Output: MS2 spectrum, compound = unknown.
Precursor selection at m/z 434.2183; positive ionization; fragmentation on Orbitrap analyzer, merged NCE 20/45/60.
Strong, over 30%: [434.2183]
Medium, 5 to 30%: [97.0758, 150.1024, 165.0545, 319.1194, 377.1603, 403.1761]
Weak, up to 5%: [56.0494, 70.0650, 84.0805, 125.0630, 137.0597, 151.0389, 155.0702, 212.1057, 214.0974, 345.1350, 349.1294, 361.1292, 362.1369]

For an [M+H]+ ion, the uncharged species has mass 434.2183 - 1.0073 = 433.2110 Da.
Tolerance 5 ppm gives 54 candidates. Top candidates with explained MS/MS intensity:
C22H29F2N5S -0.3 ppm, 97%
C16H31N7O5S +0.7 ppm, 98%
C24H27N5O3 -0.8 ppm, 98%
C15H29FN9O3P -1.1 ppm, 89%
C16H29ClFN9O2 -1.5 ppm, 95%
Candidate C24H27N5O3 preferred (-0.8 ppm, RDBE 14); candidates such as C16H31N7O5S achieve the same coverage only with more heteroatom kinds.
Assign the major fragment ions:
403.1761 C23H23N4O3+, loss of methylamine (CH5N)
377.1603 C21H21N4O3+, loss of C3H7N
362.1369 C20H18N4O3+, loss of C4H10N
319.1194 C18H15N4O2+, loss of C6H13NO
165.0545 C9H9O3+, loss of C15H19N5
150.1024 C8H12N3+, loss of C16H16N2O3
97.0758 C5H9N2+, loss of C19H19N3O3
Portions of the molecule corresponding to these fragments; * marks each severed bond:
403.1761 *CCN(CC*)c1ccc(-c2ccc(NC(=O)c3cc(OC)cc(OC)c3)cc2)nn1
165.0545 *C(=O)c1cc(OC)cc(OC)c1
97.0758 *N1CCN(C)CC1
This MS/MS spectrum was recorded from N(C(=O)c1cc(OC)cc(OC)c1)c1ccc(-c2ccc(N3CCN(C)CC3)nn2)cc1, which has the formula C24H27N5O3.
